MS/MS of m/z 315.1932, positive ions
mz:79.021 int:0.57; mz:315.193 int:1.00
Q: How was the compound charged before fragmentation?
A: [M+Na]+
Q: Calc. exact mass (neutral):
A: 292.2038
Q: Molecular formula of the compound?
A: C18H28O3
Q: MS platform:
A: Orbitrap ID-X
Q: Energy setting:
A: 30% (normalized)
